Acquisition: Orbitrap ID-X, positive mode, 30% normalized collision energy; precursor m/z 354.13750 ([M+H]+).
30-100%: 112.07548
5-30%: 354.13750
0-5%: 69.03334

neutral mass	353.1306
candidate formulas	C17H21ClFN3O2 (-1.2 ppm), C18H19N5OS (-2.3 ppm), C10H18ClF2N9O (+3.2 ppm), C13H22F2N3O4P (-3.9 ppm), C11H24N5O4PS (+4.4 ppm); 33 CHNOPSFCl formulas within 5 ppm
formula	C17H21ClFN3O2
fragments	112.07548 C6H10NO+
smiles	O=C1CCCN1CCN1CCN(C(=O)c2ccc(Cl)cc2F)CC1
